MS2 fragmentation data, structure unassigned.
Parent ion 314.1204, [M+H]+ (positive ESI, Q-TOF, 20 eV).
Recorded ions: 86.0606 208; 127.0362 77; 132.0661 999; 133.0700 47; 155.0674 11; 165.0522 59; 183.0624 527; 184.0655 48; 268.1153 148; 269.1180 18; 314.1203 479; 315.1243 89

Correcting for [M+H]+, the parent compound comes out at 314.1204 - 1.0073 = 313.1131 Da.
43 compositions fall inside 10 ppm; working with C15H17F2NO4 (+1.8 ppm; RDBE 7).
Fragment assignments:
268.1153 C14H16F2NO2+, loss of formic acid (or H2O + CO) (CH2O2)
183.0624 C10H9F2O+, loss of C5H9NO3
165.0522 C10H7F2+, loss of C5H11NO4
132.0661 C5H10NO3+, loss of C10H8F2O
127.0362 C7H5F2+, loss of C8H13NO4
86.0606 C4H8NO+, loss of C11H10F2O3
The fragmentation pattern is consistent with C(=O)(CCCc1ccc(F)c(F)c1)N1CCOC(C(=O)O)C1, formula C15H17F2NO4.
